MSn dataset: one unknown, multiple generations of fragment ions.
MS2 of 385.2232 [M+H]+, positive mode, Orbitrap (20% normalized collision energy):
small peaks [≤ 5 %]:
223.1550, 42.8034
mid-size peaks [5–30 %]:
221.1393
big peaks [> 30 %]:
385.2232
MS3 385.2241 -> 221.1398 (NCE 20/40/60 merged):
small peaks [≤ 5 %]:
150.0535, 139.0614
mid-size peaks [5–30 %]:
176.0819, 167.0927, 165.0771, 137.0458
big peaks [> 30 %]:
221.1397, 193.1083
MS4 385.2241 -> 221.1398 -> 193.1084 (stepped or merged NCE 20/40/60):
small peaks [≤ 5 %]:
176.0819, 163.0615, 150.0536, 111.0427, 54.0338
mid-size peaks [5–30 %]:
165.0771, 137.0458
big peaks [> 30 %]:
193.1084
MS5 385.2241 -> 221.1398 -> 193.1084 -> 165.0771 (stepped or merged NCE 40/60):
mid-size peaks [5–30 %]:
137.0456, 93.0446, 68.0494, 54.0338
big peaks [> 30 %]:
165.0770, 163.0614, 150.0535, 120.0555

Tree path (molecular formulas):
C21H29N4O3+ -(C10H12O2)-> C11H17N4O+ -(C2H4)-> C9H13N4O+ -(C2H4)-> C7H9N4O+
Question: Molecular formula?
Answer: C21H28N4O3
Question: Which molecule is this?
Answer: N-[1-ETHYL-6-OXO-5-(PIPERIDIN-1-YL)-1,6-DIHYDROPYRIDAZIN-4-YL]-2-(4-ETHYLPHENOXY)ACETAMIDE
Question: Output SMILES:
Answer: CCc1ccc(OCC(=O)Nc2cnn(CC)c(=O)c2N2CCCCC2)cc1
